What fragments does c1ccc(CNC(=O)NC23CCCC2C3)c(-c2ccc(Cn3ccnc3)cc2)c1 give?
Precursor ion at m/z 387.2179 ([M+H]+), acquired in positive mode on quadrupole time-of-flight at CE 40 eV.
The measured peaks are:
          Peak m/z Relative intensity         Annotation
--------------------------------------------------------
          179.0857                100            C14H11+
           96.0813                 82            C6H10N+
          222.0919                 35          C15H12NO+
          217.1016                 16
           79.0548                 15              C6H7+
          196.1123                 14           C14H14N+
          181.1018                 11            C14H13+
          178.0782                 11            C14H10+
